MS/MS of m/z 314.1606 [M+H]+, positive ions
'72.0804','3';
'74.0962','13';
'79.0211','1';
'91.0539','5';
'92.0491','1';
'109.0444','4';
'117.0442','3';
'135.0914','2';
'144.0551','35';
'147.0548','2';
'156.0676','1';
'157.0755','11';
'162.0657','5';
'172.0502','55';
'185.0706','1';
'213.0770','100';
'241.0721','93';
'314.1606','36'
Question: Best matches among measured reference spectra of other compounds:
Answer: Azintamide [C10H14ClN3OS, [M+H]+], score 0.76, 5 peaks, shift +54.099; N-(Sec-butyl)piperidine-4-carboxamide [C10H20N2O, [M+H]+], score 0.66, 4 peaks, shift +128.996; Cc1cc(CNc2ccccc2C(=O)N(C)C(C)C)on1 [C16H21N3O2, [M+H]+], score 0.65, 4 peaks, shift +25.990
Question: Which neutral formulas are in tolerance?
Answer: C16H19N5O2 (-1.8 ppm), C11H22F3N5S (-4.7 ppm), C10H25Cl2N7 (-4.9 ppm); 13 CHNOPSFCl formulas within 5 ppm
Question: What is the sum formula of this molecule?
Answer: C16H19N5O2
Question: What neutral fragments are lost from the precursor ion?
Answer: C4H11N (diethylamine) to 241.0721
Question: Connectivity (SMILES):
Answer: CCN(CC)C(=O)Cn1c(=O)c2nnc(C)n2c2ccccc21
Question: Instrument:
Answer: Orbitrap ID-X
Question: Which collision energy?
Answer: NCE 20/30/60 merged
